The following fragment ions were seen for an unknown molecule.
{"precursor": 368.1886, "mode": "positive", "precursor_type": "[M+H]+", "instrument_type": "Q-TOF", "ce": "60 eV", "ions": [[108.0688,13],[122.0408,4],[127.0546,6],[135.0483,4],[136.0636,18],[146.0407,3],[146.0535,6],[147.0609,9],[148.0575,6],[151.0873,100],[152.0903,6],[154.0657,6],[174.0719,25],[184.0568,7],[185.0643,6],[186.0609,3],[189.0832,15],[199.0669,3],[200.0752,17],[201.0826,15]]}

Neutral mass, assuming [M+H]+: 368.1886 - 1.0073 = 367.1813 Da.
formula_candidates=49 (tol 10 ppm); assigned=C20H22FN5O; error=+1.3 ppm; rdbe=12
Interpretation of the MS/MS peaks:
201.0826 C12H10FN2+, loss of C8H13N3O
200.0752 C12H9FN2+, loss of C8H14N3O
189.0832 C11H10FN2+, loss of C9H13N3O
174.0719 C11H9FN+, loss of C9H14N4O
151.0873 C8H11N2O+, loss of C12H12FN3
Which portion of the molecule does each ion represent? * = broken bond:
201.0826 *CCc1c(C*)ncn1-c1ccc(F)cc1
200.0752 *CCc1c(C*)ncn1-c1ccc(F)cc1
151.0873 *C(=O)c1cc(C(C)C)n(C)n1
We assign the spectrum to 3-[1-(4-fluorophenyl)-1H,4H,5H,6H,7H-imidazo[4,5-c]pyridine-5-carbonyl]-1-methyl-5-(propan-2-yl)-1H-pyrazole, formula C20H22FN5O, SMILES CC(C)c1cc(C(=O)N2CCc3c(ncn3-c3ccc(F)cc3)C2)nn1C.
